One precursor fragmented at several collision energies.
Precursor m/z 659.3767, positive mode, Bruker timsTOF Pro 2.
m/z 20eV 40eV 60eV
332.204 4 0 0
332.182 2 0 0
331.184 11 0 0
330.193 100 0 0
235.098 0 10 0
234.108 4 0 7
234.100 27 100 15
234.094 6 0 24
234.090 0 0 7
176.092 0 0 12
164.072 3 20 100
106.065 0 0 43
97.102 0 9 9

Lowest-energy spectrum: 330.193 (C17H24N5O2+) on top. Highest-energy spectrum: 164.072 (C9H10NO2+) on top.
1. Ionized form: [2M+H]+
2. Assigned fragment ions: 330.193 C17H24N5O2+; 234.100 C10H12N5O2+; 164.072 C9H10NO2+; 106.065 C7H8N+
3. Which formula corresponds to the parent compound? C17H23N5O2
4. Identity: 2-[(2-methylcyclohexyl)oxy]-N-{4-[(1H-1,2,3,4-tetrazol-5-yl)methyl]phenyl}acetamide
5. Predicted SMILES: CC1CCCCC1OCC(=O)Nc1ccc(Cc2nnn[nH]2)cc1
